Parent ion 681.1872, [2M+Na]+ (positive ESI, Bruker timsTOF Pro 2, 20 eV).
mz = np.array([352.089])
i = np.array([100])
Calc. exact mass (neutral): 329.0987
Anyone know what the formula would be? C14H14F3N3O3
Which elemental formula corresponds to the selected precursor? C28H28F6N6NaO6+
